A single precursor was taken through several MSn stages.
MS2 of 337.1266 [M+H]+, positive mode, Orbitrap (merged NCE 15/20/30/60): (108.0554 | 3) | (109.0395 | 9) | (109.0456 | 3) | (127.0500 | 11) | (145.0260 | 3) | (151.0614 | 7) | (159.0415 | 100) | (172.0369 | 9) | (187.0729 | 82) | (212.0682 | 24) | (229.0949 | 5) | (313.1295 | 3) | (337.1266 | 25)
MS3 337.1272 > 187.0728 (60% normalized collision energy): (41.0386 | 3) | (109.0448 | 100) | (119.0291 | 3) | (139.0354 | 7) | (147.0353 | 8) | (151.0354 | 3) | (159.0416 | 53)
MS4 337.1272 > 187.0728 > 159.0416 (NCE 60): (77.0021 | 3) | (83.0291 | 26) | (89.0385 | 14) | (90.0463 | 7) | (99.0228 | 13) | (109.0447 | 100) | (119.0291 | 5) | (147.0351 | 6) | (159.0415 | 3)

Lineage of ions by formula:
C16H16F3N4O+ -(C6H6N4O)-> C10H10F3+ -(C2H4)-> C8H6F3+
Q: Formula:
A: C16H15F3N4O
Q: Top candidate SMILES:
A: c1ccc(C(C)(C)c2noc(-c3cc(C)[nH]n3)n2)cc1C(F)(F)F
Q: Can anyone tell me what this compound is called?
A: 5-(5-methyl-1H-pyrazol-3-yl)-3-{2-[3-(trifluoromethyl)phenyl]propan-2-yl}-1,2,4-oxadiazole
